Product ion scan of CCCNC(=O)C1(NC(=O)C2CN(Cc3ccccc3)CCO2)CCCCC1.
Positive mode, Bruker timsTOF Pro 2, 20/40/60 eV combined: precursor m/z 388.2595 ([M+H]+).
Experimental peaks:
strong (>30%): 91.055 [C7H7+] 301.192 [C18H25N2O2+] 388.261 [C22H34N3O3+]
medium (5-30%): 98.097 [C6H12N+] 176.107 [C11H14NO+] 211.145 [C11H19N2O2+] 329.187 [C19H25N2O3+]
weak (<5%): 86.061 [C4H8NO+] 150.128 [C10H16N+] 168.139 [C10H18NO+] 188.144 209.129 [C11H17N2O2+]
